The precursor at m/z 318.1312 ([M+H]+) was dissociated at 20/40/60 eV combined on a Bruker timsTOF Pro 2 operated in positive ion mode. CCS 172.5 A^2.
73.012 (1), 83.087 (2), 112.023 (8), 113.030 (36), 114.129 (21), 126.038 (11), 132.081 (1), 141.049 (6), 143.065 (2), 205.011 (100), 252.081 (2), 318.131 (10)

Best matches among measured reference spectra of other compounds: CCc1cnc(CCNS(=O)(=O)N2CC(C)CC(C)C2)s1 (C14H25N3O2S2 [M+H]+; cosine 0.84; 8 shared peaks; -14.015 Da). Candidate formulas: C21H19NS (+0.3 ppm), C13H23N3O2S2 (+2.4 ppm), C18H20FNOS (-3.3 ppm), C15H21F2NO2S (-6.9 ppm), C13H17F6NO (+7.9 ppm); 44 CHNOPSFCl formulas within 10 ppm. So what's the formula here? C13H23N3O2S2. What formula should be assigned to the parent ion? C13H24N3O2S2+. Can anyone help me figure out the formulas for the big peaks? 205.011 C6H9N2O2S2+, 114.129 C7H16N+, 113.030 C5H7NS+. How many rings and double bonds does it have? 4. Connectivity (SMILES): Cc1csc(CCNS(=O)(=O)N(C)C2CCCCC2)n1.
